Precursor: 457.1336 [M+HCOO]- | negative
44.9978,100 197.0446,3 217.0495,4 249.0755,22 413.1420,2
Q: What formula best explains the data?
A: C19H24O10
Q: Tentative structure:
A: COC(=O)CCc1cc2ccoc2c(OC)c1OC1OC(CO)C(O)C(O)C1O
Q: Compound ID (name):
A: Cnidioside B methyl ester
Q: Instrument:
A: Orbitrap ID-X
Q: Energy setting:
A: NCE 20
